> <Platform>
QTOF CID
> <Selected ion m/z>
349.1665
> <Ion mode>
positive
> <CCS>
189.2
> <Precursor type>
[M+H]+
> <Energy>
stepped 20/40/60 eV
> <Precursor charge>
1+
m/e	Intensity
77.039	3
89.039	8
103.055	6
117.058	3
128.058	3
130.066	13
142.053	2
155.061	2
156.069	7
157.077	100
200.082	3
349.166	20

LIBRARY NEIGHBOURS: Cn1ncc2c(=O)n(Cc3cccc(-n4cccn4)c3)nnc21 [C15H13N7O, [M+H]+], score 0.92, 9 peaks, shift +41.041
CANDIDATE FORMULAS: C20H20N4O2 (+1.7 ppm), C20H28OS2 (+3.1 ppm), C10H21FN10OS (-3.5 ppm), C17H26F2O3S (+6.2 ppm); 64 CHNOPSFCl formulas within 10 ppm
FORMULA: C20H20N4O2
FRAGMENTS: 157.077 C10H9N2+, 130.066 C9H8N+, 89.039 C7H5+
RDBE: 13
NAME: N-(3-ethylphenyl)-N'-{[3-(1H-pyrazol-1-yl)phenyl]methyl}ethanediamide
SMILES: CCc1cccc(NC(=O)C(=O)NCc2cccc(-n3cccn3)c2)c1
